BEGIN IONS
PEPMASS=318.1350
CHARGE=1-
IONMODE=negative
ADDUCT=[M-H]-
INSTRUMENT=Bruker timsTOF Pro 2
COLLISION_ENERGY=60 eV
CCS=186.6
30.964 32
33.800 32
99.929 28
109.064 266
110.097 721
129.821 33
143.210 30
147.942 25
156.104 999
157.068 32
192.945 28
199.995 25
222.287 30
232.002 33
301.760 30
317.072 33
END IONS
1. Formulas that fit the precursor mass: C8H23F2N7S2 (-0.5 ppm), C8H23FN5O5P (+0.6 ppm), C13H17F4N5 (+0.8 ppm), C17H21NO5 (+1.0 ppm), C16H22N3O2P (-8.4 ppm); 37 CHNOPSFCl formulas within 10 ppm
2. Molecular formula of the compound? C17H21NO5
3. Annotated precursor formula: C17H20NO5-
4. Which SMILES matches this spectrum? O=C(O)CCC1CCCCN1C(=O)Cc1ccc2c(c1)OCO2
5. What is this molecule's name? 3-{1-[2-(1,3-dioxaindan-5-yl)acetyl]piperidin-2-yl}propanoic acid
